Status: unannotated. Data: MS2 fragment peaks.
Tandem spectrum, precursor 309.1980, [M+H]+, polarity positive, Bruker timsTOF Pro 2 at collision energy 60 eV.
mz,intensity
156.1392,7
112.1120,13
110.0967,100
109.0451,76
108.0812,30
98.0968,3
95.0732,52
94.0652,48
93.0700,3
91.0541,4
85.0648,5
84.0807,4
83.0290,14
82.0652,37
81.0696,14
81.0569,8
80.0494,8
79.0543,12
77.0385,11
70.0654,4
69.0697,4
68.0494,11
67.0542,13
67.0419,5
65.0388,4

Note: [M+H]+ assumed; M = 309.1980 - 1.0073 = 308.1907 Da.
For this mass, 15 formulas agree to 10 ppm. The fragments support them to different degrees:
C17H25FN2O2 +2.3 ppm, 100%
C17H28N2OS -4.9 ppm, 82%
C20H24N2O +6.0 ppm, 82%
C10H22F2N8O +7.3 ppm, 81%
Checked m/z 109.0451 again - fits C7H6F+ under C17H25FN2O2, nothing fits under C20H24N2O.
We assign C17H25FN2O2, which fits the MS/MS peaks best (+2.3 ppm; RDBE = 6).
Identify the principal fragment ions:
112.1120 C7H14N+, loss of C10H12FNO2
110.0967 C7H12N+, loss of C10H14FNO2
109.0451 C7H6F+, loss of C10H20N2O2; fluorobenzyl
108.0812 C7H10N+, loss of C10H16FNO2
95.0732 C6H9N+, loss of C11H17FNO2
94.0652 C6H8N+, loss of C11H18FNO2
82.0652 C5H8N+, loss of C12H18FNO2
81.0696 C6H9+, loss of C11H17FN2O2
67.0542 C5H7+, loss of C12H19FN2O2
Substructure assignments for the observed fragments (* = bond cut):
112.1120 *CC1CCN(C*)CC1
110.0967 *CC1CCN(C*)CC1
109.0451 *Cc1ccc(F)cc1
82.0652 *C1CCN(*)CC1
Conclusion: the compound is CCOCC1CCN(CC(=O)NCc2ccc(F)cc2)CC1, formula C17H25FN2O2.
